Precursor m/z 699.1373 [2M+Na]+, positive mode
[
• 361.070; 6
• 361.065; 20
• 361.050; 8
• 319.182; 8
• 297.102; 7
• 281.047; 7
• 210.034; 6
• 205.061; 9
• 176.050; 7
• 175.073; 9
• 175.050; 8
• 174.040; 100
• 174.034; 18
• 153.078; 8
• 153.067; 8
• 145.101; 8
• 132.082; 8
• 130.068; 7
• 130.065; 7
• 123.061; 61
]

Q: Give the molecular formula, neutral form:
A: C15H15FN2O4S
Q: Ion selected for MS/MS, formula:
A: C30H30F2N4NaO8S2+
Q: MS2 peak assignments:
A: 123.061 C8H8F+
Q: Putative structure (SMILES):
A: COC(=O)c1ccnc(NS(=O)(=O)Cc2ccc(C)c(F)c2)c1
Q: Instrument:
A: Bruker timsTOF Pro 2
Q: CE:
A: 60 eV
Q: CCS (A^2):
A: 247.1
